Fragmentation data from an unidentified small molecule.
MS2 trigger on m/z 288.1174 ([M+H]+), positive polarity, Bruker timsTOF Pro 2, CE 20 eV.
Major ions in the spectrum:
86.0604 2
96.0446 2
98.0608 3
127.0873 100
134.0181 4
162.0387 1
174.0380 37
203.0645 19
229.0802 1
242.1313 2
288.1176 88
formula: C15H17N3OS
groups: amide, tertiary amine, benzene ring, thiazole
smiles: CNC(=O)C1CN(Cc2nc(-c3ccccc3)cs2)C1
name: N-methyl-1-[(4-phenyl-1,3-thiazol-2-yl)methyl]azetidine-3-carboxamide
